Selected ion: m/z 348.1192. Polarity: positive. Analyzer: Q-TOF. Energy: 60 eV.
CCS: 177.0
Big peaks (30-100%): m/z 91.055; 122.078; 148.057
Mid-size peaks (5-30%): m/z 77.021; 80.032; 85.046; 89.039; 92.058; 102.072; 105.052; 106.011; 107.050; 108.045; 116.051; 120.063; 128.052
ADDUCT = [M+H]+
FORMULA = C14H19F2N3O3S
GROUPS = sulfonamide; urea; benzene ring; pyrrolidine
SMILES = CNS(=O)(=O)c1cccc(CNC(=O)N2CCCC2C(F)F)c1
